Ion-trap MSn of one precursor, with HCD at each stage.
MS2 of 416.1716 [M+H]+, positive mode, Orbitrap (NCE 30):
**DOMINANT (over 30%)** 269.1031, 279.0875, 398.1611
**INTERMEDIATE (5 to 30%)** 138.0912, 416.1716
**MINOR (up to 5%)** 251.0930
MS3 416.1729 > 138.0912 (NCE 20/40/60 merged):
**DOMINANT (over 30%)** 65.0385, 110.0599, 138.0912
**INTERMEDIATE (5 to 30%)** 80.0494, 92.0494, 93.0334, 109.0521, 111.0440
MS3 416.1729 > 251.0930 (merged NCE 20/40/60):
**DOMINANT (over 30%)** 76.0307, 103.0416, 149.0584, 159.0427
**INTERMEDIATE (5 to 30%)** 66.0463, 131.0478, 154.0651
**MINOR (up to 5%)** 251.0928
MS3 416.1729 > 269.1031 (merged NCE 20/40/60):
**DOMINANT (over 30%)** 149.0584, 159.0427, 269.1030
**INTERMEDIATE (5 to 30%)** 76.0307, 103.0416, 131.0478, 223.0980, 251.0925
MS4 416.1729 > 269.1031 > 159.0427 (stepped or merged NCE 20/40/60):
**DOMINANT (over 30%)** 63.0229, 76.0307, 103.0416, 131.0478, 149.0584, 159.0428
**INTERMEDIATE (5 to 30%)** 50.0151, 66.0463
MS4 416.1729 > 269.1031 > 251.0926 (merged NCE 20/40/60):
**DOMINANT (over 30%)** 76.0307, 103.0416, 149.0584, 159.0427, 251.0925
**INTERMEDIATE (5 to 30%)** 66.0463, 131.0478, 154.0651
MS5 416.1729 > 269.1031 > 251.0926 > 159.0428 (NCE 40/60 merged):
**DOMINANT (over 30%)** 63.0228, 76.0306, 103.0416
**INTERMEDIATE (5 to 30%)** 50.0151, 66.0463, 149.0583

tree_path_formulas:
C23H22N5O3+ -(C15H10N4O2)-> C8H12NO+
C23H22N5O3+ -(C9H11NO2)-> C14H11N4O+
C23H22N5O3+ -(C9H9NO)-> C14H13N4O2+ -(C6H8NO)-> C8H5N3O+
C23H22N5O3+ -(C9H9NO)-> C14H13N4O2+ -(H2O)-> C14H11N4O+ -(C6H6N)-> C8H5N3O+
Assigned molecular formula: C23H21N5O3
Elucidated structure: CCOc1ccc(NC(=O)Cc2nnc3ccc(C(=O)Nc4ccccc4)cn23)cc1
What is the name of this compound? 3-{[(4-ETHOXYPHENYL)CARBAMOYL]METHYL}-N-PHENYL-[1,2,4]TRIAZOLO[4,3-A]PYRIDINE-6-CARBOXAMIDE
